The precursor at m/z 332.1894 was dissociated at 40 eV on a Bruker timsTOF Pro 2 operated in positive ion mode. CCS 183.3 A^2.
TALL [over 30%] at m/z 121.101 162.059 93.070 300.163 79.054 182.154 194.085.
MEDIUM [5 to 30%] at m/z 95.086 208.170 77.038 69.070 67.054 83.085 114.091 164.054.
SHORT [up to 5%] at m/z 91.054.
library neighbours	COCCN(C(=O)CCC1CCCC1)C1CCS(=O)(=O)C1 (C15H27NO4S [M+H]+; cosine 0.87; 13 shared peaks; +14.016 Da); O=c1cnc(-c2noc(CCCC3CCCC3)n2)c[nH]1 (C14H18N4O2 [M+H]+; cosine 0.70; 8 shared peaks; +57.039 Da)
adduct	[M+H]+
neutral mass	331.1817
formula	C16H29NO4S
fragments	300.163 C15H26NO3S+, 194.085 C7H16NO3S+, 182.154 C11H20NO+, 162.059 C6H12NO2S+, 121.101 C9H13+, 95.086 C7H11+, 93.070 C7H9+, 79.054 C6H7+
smiles	COCCN(C(=O)CCC1CCCCC1)C1CCS(=O)(=O)C1
name	3-cyclohexyl-N-(1,1-dioxo-1lambda6-thiolan-3-yl)-N-(2-methoxyethyl)propanamide
